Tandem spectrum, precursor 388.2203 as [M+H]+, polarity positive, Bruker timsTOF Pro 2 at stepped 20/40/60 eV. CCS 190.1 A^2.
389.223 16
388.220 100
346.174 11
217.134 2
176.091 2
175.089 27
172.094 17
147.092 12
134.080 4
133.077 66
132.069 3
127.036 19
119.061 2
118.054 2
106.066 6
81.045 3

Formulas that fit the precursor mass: C22H27F2N3O (+2.1 ppm), C18H34N3O2PS (+5.4 ppm), C17H36ClFNO3P (+6.4 ppm), C12H31ClFN9S (+8.9 ppm); 53 CHNOPSFCl formulas within 10 ppm. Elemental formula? C22H27F2N3O. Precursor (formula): C22H28F2N3O+. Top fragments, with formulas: 175.089 C10H11N2O+; 172.094 C9H12F2N+; 127.036 C7H5F2+. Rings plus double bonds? 10. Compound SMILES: CCN(Cc1c(F)cccc1F)C(=O)C1C2CCC1(c1ccnn1C(C)C)C2.
